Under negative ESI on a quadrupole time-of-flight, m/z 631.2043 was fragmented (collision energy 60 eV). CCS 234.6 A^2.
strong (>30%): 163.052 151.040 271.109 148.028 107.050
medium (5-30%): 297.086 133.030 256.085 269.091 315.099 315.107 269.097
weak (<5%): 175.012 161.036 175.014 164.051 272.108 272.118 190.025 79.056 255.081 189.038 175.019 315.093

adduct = [2M-H]-
neutral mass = 316.1059
formula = C16H16N2O5
smiles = C1(C(=O)O)CC=CCC1C(=O)Nc1ccc2c(c1)oc(=O)n2C
